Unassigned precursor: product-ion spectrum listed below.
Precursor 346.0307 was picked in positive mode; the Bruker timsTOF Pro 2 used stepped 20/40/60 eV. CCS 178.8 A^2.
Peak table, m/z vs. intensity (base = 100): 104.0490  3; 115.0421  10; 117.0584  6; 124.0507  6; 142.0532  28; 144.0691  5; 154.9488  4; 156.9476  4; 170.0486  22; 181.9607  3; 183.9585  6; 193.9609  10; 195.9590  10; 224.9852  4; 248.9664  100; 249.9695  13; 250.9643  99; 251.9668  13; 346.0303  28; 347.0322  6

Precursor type [M+H]+; M(neutral) = 346.0307 - 1.0073 = 345.0234 Da.
Elemental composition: C14H12BrN5O, +2.6 ppm, RDBE 11.
Identify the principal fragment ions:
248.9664 C10H6BrN2O+, loss of C4H7N3
170.0486 C8H4N5+, loss of C6H9BrO
154.9488 C6H4Br+, loss of C8H9N5O
144.0691 C9H8N2+, loss of C5H5BrN3O
142.0532 C9H6N2+, loss of C5H7BrN3O
124.0507 C5H6N3O+, loss of C9H7BrN2
Name: 1-(4-bromophenyl)-N-(1-methyl-1H-pyrazol-5-yl)-1H-imidazole-4-carboxamide; Formula: C14H12BrN5O; SMILES: Cn1nccc1NC(=O)c1cn(-c2ccc(Br)cc2)cn1
